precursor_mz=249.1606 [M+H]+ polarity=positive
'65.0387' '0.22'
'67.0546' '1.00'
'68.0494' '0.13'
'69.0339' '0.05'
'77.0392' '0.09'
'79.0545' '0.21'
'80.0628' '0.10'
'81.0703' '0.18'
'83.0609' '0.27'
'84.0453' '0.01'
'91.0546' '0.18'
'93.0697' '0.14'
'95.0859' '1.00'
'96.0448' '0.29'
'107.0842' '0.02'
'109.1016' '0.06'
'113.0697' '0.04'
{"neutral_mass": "248.1525", "candidate_formulas": "C12H25O3P (-3.3 ppm), C14H20N2O2 (+3.4 ppm), C13H25ClO2 (-4.0 ppm); 7 CHNOPSFCl formulas within 10 ppm", "formula": "C14H20N2O2", "fragments": "95.0859 C7H11+; 93.0697 C7H9+; 83.0609 C4H7N2+; 81.0703 C6H9+; 80.0628 C6H8+; 79.0545 C6H7+; 67.0546 C5H7+; 65.0387 C5H5+", "smiles": "C1CC(c2noc(CC3CC4CCC3C4)n2)CO1", "instrument": "Bruker timsTOF Pro 2", "collision_energy": "60 eV", "ccs": "158.6"}
